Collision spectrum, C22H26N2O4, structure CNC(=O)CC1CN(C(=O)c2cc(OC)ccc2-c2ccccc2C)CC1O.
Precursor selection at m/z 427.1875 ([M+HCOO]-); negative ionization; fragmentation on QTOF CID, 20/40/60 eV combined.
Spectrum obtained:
high (above 30% of base peak): 381.182 [C22H25N2O4-] | mid (5-30%): 181.066 [C13H9O-]; 208.053 [C14H8O2-]; 223.077 [C15H11O2-]; 282.114 [C17H16NO3-]; 306.150 [C20H20NO2-]; 363.172 [C22H23N2O3-] | low (below 5%): 195.082 [C14H11O-]
